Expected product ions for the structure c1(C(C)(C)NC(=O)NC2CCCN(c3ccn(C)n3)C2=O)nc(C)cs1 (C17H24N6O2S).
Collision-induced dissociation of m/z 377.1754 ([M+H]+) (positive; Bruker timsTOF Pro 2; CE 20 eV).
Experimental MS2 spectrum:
{"x": [140.0532, 150.1031, 157.0802, 177.1140, 178.0982, 183.0594, 195.1247, 221.1037, 238.1304, 377.1757], "relInt": [22, 6, 5, 5, 2, 11, 100, 7, 4, 5], "assignment": ["C7H10NS+", "C8H12N3+", "C7H13N2S+", "C9H13N4+", "C9H12N3O+", "C8H11N2OS+", "C9H15N4O+", "C10H13N4O2+", "C10H16N5O2+", "C17H25N6O2S+"]}
Ion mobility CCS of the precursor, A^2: 189.9
